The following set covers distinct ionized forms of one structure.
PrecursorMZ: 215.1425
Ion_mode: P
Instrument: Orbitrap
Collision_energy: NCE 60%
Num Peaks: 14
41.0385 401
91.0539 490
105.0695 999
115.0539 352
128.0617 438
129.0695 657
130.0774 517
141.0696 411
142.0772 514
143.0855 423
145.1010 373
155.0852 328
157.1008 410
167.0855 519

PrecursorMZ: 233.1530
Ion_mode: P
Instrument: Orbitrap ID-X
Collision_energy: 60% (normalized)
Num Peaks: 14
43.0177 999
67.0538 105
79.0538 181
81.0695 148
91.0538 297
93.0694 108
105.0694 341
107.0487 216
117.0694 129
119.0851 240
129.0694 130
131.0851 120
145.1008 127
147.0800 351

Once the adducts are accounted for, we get 250.1564 from 215.1425 as [M+H-2H2O]+, 250.1563 from 233.1530 as [M+H-H2O]+.
- Which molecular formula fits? C15H22O3
- Write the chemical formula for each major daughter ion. from the [M+H-2H2O]+ precursor, 167.0855 C13H11+; 142.0772 C11H10+; 130.0774 C10H10+; 129.0695 C10H9+; 105.0695 C8H9+
- Known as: Procurcumadiol
- What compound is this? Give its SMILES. CC1=CC(=O)C(=C(C)C)CC2(O)C1CCC2(C)O
